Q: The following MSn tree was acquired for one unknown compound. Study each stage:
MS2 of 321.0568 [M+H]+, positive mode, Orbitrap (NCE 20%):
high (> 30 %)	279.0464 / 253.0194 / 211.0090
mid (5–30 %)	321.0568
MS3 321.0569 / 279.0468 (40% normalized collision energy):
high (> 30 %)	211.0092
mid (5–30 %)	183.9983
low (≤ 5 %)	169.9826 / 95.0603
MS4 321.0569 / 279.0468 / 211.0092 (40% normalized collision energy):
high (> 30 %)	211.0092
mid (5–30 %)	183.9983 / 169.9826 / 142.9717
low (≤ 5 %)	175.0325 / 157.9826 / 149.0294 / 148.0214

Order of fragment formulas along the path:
C14H14ClN4OS+, minus C2H2O gives C12H12ClN4S+, minus C3H4N2 gives C9H8ClN2S+
1. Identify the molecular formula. C14H13ClN4OS
2. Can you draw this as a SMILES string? N(CCn1cccn1)(C(C)=O)c1nc2c(Cl)cccc2s1
